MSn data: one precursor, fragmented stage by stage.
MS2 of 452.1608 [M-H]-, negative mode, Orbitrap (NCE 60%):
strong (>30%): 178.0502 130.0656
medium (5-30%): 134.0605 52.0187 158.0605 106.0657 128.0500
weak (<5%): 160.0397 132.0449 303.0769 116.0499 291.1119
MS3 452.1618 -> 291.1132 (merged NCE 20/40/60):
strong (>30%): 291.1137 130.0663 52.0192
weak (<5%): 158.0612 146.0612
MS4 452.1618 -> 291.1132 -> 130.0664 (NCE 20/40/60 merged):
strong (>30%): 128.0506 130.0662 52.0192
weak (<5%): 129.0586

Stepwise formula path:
C27H22N3O4- -(C9H7NO2)-> C18H15N2O2- -(C9H7NO2)-> C9H8N-
{"formula": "C27H23N3O4", "smiles": "Cc1ccccc1NC(=O)C1CCc2ccccc2N1C(=O)c1ccc2c(c1)C(=O)N(C)C2=O"}
